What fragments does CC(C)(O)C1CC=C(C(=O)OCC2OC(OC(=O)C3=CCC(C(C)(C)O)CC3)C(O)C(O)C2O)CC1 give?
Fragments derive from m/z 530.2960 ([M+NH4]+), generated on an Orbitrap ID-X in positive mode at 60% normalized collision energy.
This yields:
+++ [>30%] at m/z 149.0961 [C10H13O+] 93.0696 [C7H9+] 121.1010 [C9H13+] 81.0696 [C6H9+].
++ [5-30%] at m/z 79.0540 [C6H7+] 81.0332 [C5H5O+] 167.1069 [C10H15O2+] 111.0439 [C6H7O2+] 109.0283 [C6H5O2+] 69.0332 [C4H5O+] 93.0333 [C6H5O+] 97.0282 [C5H5O2+] 85.0282 [C4H5O2+] 59.0489 [C3H7O+] 67.0540 [C5H7+].
+ [<5%] at m/z 91.0540 [C7H7+] 131.0855 [C10H11+] 105.0696 [C8H9+] 107.0490 [C7H7O+] 125.0595 [C7H9O2+].
